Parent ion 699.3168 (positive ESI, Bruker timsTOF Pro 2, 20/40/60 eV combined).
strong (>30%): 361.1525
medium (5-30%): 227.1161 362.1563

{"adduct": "[2M+Na]+", "formula": "C20H22N2O3", "fragments": "361.1525 C20H22N2NaO3+, 227.1161 C12H16N2NaO+", "groups": "amide; lactam; phenol; benzene ring", "smiles": "O=C(Cc1ccccc1O)NCc1ccccc1CN1CCCC1=O"}
